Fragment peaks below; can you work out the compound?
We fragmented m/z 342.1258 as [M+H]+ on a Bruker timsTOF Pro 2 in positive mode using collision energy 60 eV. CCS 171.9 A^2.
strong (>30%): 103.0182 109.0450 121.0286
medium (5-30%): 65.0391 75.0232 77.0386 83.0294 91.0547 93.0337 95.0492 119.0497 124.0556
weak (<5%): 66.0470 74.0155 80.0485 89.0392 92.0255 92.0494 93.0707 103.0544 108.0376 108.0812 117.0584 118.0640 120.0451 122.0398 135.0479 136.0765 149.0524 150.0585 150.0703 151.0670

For [M+H]+ the neutral molecule weighs 342.1258 - 1.0073 = 341.1185.
65 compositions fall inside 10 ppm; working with C18H16FN3O3 (+2.8 ppm; RDBE 12).
Product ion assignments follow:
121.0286 C7H5O2+, loss of C11H12FN3O
109.0450 C7H6F+, loss of C11H11N3O3; fluorobenzyl
103.0182 C7H3O+, loss of C11H14FN3O2
95.0492 C6H7O+, loss of C12H10FN3O2
93.0337 C6H5O+, loss of C12H12FN3O2
77.0386 C6H5+, loss of C12H12FN3O3; phenyl
75.0232 C6H3+, loss of C12H14FN3O3
Proposed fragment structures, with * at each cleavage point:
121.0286 *Oc1ccc(C(*)=O)cc1
109.0450 *Cc1ccc(F)cc1
103.0182 *C(=O)c1ccc(*)cc1
95.0492 *Oc1ccc(*)cc1
It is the C18H16FN3O3 compound drawn as CC(Oc1ccc(C(N)=O)cc1)c1nc(Cc2ccc(F)cc2)no1.
